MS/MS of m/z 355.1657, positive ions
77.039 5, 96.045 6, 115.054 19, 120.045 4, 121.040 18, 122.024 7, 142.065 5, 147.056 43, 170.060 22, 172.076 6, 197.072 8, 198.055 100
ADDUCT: [M+H]+
NEUTRAL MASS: 354.1580
FORMULA: C20H22N2O4
GROUPS: amide; alcohol; benzene ring; pyridine
SMILES: O=C(NC1CC(O)C12CCOCC2)c1cnccc1Oc1ccccc1
INSTRUMENT: Bruker timsTOF Pro 2
COLLISION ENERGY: 60 eV
CCS: 191.4
